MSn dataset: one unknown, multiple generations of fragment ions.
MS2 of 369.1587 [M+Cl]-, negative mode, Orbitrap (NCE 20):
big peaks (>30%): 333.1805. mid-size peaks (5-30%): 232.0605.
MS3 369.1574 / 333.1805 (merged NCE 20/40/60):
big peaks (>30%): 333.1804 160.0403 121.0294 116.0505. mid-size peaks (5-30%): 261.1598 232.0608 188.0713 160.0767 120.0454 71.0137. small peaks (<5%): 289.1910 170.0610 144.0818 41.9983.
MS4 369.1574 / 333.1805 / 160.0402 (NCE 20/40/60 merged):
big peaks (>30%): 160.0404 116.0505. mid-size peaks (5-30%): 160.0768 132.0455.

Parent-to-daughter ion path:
C18H26ClN2O4-, minus ClH gives C18H25N2O4-, minus C9H19NO2 gives C9H6NO2-
- Formula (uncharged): C18H26N2O4
- Common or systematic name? proglumide
- Translate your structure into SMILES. CCCN(CCC)C(=O)C(CCC(=O)O)NC(=O)c1ccccc1
